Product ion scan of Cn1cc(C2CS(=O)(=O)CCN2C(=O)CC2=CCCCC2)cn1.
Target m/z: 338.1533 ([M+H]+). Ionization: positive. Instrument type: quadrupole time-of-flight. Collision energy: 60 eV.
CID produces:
s over 30% | 67.0546 [C5H7+] 95.0860 [C7H11+] 107.0608 [C6H7N2+] 108.0678 [C6H8N2+] 109.0765 [C6H9N2+]
m 5 to 30% | 65.0391 [C5H5+] 68.0499 [C4H6N+] 77.0387 [C6H5+] 79.0544 [C6H7+] 80.0499 [C5H6N+] 81.0700 [C6H9+] 83.0606 [C4H7N2+] 91.0544 [C7H7+] 93.0448 [C5H5N2+] 93.0701 [C7H9+] 108.0563 [C5H6N3+] 134.0275 [C4H8NO2S+]
w up to 5% | 80.0620 [C6H8+] 82.0663 [C5H8N+] 136.0881 [C7H10N3+]
